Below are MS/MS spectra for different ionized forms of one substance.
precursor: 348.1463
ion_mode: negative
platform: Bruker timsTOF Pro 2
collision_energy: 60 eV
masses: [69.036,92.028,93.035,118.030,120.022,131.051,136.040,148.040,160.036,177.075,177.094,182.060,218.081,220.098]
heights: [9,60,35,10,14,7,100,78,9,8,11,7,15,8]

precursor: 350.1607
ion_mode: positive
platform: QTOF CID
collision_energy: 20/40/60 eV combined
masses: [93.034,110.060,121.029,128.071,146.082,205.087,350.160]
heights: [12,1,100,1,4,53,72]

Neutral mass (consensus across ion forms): 349.1536 from 348.1463 as [M-H]-; 349.1534 from 350.1607 as [M+H]+
Formula: C18H23NO6
Fragments: from the [M-H]- precursor, 148.040 C8H6NO2-, 136.040 C7H6NO2-, 120.022 C7H4O2-, 93.035 C6H5O-, 92.028 C6H4O-
Smiles: c1cc(C(=O)N2CCC(O)(C(=O)O)CC2)ccc1OC1CCOCC1
